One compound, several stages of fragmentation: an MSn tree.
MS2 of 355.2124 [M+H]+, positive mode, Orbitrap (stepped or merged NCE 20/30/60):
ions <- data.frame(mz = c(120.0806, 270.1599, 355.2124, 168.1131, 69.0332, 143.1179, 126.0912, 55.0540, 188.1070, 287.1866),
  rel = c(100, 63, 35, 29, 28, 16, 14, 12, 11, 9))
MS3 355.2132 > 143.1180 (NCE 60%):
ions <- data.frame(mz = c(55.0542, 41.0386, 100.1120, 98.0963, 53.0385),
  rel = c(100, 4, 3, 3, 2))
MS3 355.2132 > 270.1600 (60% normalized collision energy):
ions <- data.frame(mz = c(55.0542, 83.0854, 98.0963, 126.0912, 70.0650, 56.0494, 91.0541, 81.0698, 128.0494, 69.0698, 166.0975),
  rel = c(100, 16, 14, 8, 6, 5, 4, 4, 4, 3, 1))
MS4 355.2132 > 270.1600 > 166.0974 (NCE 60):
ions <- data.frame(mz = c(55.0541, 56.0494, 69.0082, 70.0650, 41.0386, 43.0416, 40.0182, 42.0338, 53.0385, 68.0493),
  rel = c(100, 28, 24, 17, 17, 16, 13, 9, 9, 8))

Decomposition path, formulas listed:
C20H27N4O2+ -(C4H7NO)-> C16H20N3O+ -(C8H8)-> C8H12N3O+
- Provide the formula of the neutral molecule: C20H26N4O2
- Best-matching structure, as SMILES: O=C(NC(Cc1ccccc1)c1nnc(N2CCCCCC2)o1)C1CC1
